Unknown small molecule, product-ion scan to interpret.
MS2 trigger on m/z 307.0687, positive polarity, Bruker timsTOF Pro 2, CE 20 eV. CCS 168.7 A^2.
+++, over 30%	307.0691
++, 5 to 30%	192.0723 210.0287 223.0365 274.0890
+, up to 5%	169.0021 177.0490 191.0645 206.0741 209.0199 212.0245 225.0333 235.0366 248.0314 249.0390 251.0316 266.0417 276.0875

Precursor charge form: [M+H]+
Deduce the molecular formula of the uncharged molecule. C13H14N4OS2
Output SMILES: Cc1nc(SCc2nnc(C)o2)c2c(C)c(C)sc2n1
